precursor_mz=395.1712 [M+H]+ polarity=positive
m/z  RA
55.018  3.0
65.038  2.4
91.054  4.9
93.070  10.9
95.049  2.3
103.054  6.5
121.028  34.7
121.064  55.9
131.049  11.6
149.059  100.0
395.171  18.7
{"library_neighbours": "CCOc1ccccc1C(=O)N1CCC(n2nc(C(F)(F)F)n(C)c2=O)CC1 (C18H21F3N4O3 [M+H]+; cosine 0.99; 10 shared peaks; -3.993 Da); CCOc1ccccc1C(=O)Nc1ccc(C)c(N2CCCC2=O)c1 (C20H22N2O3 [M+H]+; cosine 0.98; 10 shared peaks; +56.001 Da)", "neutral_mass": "394.1641", "formula": "C21H22N4O4", "fragments": "149.059 C9H9O2+; 131.049 C9H7O+; 121.064 C8H9O+; 121.028 C7H5O2+; 93.070 C7H9+", "groups": "amide, benzene ring, pyridine, piperidine, pyrimidine", "smiles": "CCOc1ccccc1C(=O)N1CCC(n2c(=O)[nH]c3ncccc3c2=O)CC1", "instrument": "Orbitrap ID-X", "collision_energy": "NCE 20/30/60 merged"}
